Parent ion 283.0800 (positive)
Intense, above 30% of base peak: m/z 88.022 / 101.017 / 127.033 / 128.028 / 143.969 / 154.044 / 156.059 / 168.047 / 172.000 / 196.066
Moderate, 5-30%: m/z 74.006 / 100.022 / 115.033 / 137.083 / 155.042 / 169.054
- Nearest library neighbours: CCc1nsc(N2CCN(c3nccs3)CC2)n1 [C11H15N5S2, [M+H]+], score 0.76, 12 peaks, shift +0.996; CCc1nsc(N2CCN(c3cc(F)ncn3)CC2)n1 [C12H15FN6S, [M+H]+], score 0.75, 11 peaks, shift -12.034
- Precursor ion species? [M+H]+
- Proposed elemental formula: C10H14N6S2
- Which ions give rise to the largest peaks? 154.044 C6H8N3S+; 128.028 C4H6N3S+; 101.017 C3H5N2S+
- Moieties: piperazine
- SMILES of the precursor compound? CCc1nsc(N2CCN(c3ncns3)CC2)n1
- Which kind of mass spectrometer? Bruker timsTOF Pro 2
- Which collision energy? 40 eV
- Collision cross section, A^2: 164.0
